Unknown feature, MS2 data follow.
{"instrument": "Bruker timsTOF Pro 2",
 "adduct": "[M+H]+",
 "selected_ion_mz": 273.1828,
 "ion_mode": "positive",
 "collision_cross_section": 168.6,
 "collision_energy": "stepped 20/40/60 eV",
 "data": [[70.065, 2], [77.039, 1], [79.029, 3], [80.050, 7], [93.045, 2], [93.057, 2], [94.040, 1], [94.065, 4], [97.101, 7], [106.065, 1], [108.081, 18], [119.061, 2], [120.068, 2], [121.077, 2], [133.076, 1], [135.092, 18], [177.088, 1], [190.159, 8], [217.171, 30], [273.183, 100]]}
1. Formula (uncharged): C14H20N6
2. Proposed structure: C1CCC(CN(c2ccc3nnnn3n2)C2CC2)CC1
